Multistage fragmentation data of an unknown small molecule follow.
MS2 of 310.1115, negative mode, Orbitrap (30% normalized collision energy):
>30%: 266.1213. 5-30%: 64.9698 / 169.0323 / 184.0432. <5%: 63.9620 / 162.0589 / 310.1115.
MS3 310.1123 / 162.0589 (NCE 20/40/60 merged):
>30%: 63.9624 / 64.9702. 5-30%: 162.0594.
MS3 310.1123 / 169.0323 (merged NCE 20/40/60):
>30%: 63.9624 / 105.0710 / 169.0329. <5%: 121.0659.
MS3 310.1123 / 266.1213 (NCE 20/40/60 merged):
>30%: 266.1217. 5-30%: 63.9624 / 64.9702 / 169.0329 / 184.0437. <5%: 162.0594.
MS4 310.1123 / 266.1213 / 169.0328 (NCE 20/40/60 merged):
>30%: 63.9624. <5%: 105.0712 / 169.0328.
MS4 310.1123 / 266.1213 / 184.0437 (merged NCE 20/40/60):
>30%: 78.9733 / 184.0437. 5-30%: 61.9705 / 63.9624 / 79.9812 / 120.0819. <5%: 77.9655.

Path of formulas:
C15H20NO4S-, minus C9H8O2 gives C6H12NO2S-
C15H20NO4S-, minus C7H11NO2 gives C8H9O2S-
C15H20NO4S-, minus CO2 gives C14H20NO2S-, minus C6H11N gives C8H9O2S-
C15H20NO4S-, minus CO2 gives C14H20NO2S-, minus C6H10 gives C8H10NO2S-
{"adduct": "[M-H]-", "formula": "C15H21NO4S", "smiles": "Cc1ccc(C)c(S(=O)(=O)N2CCCC2CCC(=O)O)c1"}
